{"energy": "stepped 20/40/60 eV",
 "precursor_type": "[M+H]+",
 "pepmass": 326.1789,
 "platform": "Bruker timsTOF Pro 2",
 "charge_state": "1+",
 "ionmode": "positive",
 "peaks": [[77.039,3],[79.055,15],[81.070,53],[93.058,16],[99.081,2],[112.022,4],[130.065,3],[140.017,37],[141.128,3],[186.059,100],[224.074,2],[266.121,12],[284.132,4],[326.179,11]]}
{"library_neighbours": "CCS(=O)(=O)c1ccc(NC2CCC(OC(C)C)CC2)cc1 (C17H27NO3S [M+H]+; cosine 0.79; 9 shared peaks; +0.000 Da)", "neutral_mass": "325.1712", "formula": "C17H27NO3S", "diagnostic_ions": "77.039 = phenyl", "smiles": "CCS(=O)(=O)c1ccccc1NC1CCC(OC(C)C)CC1"}
